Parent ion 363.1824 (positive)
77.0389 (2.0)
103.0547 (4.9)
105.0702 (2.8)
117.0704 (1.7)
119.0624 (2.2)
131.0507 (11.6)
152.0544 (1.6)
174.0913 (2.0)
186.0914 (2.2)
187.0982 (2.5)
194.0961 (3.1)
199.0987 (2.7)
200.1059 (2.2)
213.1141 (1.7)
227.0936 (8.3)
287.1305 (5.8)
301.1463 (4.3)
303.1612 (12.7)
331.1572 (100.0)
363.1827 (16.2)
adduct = [M+H]+
neutral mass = 362.1743
candidate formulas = C21H22N4O2 (+2.3 ppm), C16H22F4N4O (+5.9 ppm), C14H29ClF2N2O4 (-9.0 ppm); 66 CHNOPSFCl formulas within 10 ppm
formula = C21H22N4O2
groups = amide, methoxy, benzene ring
smiles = COCc1cccc(CC(=O)Nc2cccc(-c3nc(C4CC4)n[nH]3)c2)c1
instrument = Bruker timsTOF Pro 2
collision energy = stepped 20/40/60 eV
ccs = 189.0
